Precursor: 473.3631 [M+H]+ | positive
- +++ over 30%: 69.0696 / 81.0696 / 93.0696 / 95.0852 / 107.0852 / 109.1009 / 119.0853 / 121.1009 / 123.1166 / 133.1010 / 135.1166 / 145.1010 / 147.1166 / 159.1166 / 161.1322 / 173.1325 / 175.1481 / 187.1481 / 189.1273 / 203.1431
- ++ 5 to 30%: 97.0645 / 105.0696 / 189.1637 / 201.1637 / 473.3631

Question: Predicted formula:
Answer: C30H48O4
Question: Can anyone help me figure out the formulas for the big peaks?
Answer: 175.1481 C13H19+; 121.1009 C9H13+; 109.1009 C8H13+; 107.0852 C8H11+; 95.0852 C7H11+
Question: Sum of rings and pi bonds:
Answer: 7
Question: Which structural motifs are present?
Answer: ketone; alcohol; steroid-type tetracycle
Question: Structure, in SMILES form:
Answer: CC(C(O)C=CC(C)(C)O)C1CCC2(C)C3C(=O)C=C4C(CCC(O)C4(C)C)C3(C)CCC12C
Question: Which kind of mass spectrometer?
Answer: Orbitrap ID-X
Question: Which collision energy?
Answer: NCE 45
